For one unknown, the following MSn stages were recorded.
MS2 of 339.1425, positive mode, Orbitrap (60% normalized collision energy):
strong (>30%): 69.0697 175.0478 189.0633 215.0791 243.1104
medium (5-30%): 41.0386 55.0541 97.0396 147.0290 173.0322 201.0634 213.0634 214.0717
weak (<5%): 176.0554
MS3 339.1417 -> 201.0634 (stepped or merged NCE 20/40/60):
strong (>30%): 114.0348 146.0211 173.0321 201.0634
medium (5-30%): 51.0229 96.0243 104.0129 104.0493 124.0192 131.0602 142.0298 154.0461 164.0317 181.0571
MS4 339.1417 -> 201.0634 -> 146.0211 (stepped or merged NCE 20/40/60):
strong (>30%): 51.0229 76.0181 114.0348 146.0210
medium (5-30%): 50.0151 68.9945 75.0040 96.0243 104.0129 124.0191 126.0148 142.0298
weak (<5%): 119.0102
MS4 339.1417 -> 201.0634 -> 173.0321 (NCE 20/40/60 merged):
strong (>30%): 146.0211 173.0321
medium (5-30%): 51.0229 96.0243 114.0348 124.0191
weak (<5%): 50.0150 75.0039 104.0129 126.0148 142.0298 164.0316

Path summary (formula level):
C16H18F3N4O+ -(C7H10N2O)-> C9H8F3N2+ -(C3H5N)-> C6H3F3N+
C16H18F3N4O+ -(C7H10N2O)-> C9H8F3N2+ -(C2H4)-> C7H4F3N2+
In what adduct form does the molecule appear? [M+H]+. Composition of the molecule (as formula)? C16H17F3N4O. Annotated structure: O(CC1CCN(c2ccnc(C(F)(F)F)c2)CC1)c1cnccn1.
